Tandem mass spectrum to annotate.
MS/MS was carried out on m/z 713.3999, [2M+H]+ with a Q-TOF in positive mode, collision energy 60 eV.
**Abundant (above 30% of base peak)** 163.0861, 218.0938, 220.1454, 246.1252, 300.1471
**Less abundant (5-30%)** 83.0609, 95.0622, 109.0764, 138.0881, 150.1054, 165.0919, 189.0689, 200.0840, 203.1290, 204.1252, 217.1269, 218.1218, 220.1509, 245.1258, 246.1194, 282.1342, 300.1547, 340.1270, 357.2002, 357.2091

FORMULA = C18H24N6O2
GROUPS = amide; lactam; imidazole; pyrazole
SMILES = Cc1c(NC(=O)C2CCC(=O)N(C3CC3)C2c2nccn2C)cnn1C
